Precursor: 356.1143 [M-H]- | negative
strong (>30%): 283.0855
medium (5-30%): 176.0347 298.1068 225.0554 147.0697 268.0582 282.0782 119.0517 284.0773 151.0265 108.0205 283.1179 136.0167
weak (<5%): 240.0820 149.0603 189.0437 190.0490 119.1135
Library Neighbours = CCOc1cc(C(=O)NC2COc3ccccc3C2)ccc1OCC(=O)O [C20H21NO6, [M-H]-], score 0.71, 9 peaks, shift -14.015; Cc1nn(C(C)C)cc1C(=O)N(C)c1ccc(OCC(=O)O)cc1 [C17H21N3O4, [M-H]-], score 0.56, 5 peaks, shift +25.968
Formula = C19H19NO6
Groups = carboxylic acid; amide; methoxy; benzene ring
Smiles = COc1ccc(C(=O)NC2COc3ccccc3C2)cc1OCC(=O)O
Name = 2-{5-[(3,4-dihydro-2H-1-benzopyran-3-yl)carbamoyl]-2-methoxyphenoxy}acetic acid
Instrument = Bruker timsTOF Pro 2
Collision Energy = 40 eV
Ccs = 194.5
